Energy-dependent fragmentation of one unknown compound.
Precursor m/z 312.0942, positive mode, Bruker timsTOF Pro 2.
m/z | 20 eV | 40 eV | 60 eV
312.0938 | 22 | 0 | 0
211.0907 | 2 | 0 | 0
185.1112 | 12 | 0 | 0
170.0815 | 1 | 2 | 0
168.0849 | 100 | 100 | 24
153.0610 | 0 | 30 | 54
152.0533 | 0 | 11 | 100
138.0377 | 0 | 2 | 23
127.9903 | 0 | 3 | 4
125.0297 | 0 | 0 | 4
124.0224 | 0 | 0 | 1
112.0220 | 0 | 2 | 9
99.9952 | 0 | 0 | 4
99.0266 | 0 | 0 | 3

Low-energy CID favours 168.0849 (C9H14NS+), whereas high-energy CID favours 152.0533 (C8H10NS+).
Adduct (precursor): [M+H]+
Peak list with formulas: 185.1112 C9H17N2S+; 168.0849 C9H14NS+; 153.0610 C8H11NS+; 152.0533 C8H10NS+; 138.0377 C7H8NS+
Give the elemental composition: C14H18ClN3OS
Annotation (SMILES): CC(NC(=O)c1cc(Cl)c[nH]1)c1nc(C(C)(C)C)cs1
